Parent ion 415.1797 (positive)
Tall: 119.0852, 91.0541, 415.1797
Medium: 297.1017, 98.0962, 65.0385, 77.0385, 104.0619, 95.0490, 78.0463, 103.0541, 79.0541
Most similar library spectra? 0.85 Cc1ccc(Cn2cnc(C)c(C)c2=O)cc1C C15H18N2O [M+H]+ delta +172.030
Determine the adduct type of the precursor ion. [M+H]+
State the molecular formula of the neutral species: C21H26N4O3S
Which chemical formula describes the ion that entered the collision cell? C21H27N4O3S+
Neutral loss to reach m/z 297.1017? C9H10
Functional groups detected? sulfonamide; benzene ring; pyridine
Inferred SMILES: Cc1ccc(C)c(Cn2nc3c(S(=O)(=O)N4CCCCCC4)cccn3c2=O)c1
Instrument: Orbitrap ID-X, MSn scans merged into one pseudo-MS2
Collision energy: stepped or merged NCE 20/30/40/60
